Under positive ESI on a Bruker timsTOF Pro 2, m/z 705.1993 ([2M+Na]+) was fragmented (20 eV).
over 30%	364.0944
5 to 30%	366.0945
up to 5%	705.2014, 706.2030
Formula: C14H19N3O5S
Rdbe: 7
